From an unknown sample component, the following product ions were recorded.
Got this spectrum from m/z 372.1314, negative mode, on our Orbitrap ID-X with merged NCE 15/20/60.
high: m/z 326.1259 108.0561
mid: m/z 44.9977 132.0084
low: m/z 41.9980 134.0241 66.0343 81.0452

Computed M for [M+HCOO]-: 372.1314 - 44.9982 = 327.1332
With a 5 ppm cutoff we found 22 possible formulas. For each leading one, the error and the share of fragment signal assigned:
C16H17N5O3 +0.2 ppm, 100%
C14H19F2N5S +0.8 ppm, 100%
C11H18ClN9O +2.8 ppm, 100%
Parsimony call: C16H17N5O3 (+0.2 ppm, RDBE 11) beats C14H19F2N5S, which covers the fragments equally but needs more heteroatom kinds.
What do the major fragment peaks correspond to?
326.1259 C16H16N5O3-, loss of formic acid from the adduct (CH2O2)
132.0084 C7H2NO2-, loss of C10H16N4O3
108.0561 C5H6N3-, loss of C12H12N2O5
44.9977 CHO2-, loss of C16H17N5O3
Portions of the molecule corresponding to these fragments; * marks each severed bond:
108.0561 *n1cc(C2CC2)nn1
The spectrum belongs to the C16H17N5O3 compound O=C(Nc1ccc2c(c1)OCO2)N1CC(n2cc(C3CC3)nn2)C1.
